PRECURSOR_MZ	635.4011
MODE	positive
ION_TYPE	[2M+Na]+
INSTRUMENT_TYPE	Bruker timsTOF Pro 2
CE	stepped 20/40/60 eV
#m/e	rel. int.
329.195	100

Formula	C16H26N4O2
Fragments	329.195 C16H26N4NaO2+
